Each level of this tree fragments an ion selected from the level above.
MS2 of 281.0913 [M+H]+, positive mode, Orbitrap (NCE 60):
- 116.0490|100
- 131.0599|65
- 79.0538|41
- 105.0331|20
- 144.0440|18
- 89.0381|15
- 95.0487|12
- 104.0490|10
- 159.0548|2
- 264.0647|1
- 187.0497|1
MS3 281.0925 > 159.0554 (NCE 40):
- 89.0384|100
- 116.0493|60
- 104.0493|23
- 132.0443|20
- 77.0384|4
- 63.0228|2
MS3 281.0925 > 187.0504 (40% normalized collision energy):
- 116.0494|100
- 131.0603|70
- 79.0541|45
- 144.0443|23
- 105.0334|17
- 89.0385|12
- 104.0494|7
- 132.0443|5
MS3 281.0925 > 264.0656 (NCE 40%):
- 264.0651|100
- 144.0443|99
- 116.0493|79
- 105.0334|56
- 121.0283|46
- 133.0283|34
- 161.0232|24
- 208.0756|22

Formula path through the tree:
C16H13N2O3+ -(C7H6O2)-> C9H7N2O+
C16H13N2O3+ -(C6H6O)-> C10H7N2O2+
C16H13N2O3+ -(H3N)-> C16H10NO3+
Question: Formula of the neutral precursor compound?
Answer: C16H12N2O3
Question: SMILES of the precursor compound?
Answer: NC(=O)c1nc(-c2ccccc2)oc1Oc1ccccc1
